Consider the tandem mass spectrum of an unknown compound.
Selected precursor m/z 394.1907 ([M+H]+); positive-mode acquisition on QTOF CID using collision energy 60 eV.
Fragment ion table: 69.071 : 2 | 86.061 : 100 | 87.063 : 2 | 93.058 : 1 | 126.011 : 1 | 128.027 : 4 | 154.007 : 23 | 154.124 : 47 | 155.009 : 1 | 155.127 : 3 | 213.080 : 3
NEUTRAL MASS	393.1819
FRAGMENTS	154.124 C9H16NO+, 154.007 C7H5ClNO+, 86.061 C4H8NO+
FORMULA	C20H28ClN3O3
GROUPS	amide; tertiary amine; benzene ring; morpholine; aryl chloride
SMILES	CCCNC(=O)c1ccc(NC(=O)C2COCCN2CC2CCC2)cc1Cl
